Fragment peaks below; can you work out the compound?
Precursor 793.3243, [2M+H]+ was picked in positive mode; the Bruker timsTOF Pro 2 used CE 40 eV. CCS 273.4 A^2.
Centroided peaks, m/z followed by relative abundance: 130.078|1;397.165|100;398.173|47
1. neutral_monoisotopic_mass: 396.1598
2. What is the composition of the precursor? C42H43F2N8O6+
3. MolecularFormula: C21H21FN4O3
4. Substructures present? amide; alcohol; benzene ring; pyridine; imidazole; aryl fluoride
5. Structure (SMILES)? O=C(NC1CC(Cn2ccnc2)CC1O)c1ccc(Oc2ccc(F)cc2)nc1
